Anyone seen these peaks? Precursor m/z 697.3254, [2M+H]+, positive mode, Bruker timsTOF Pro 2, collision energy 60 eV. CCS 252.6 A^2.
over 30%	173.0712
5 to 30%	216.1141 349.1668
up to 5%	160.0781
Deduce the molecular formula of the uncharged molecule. C20H20N4O2. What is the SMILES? Cc1nc2cc(C(=O)NC3CCN(c4ccccc4)C3=O)ccc2n1C.
